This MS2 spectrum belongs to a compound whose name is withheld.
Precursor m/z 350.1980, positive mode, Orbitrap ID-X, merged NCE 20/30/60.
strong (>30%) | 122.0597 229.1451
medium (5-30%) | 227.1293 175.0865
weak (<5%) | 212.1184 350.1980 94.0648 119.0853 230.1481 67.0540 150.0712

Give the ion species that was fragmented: [M+H]+. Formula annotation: C20H23N5O. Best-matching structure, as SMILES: Cc1cc(C(=O)N2CCC(c3nc(-c4ccccc4)n[nH]3)CC2)c(C)[nH]1.
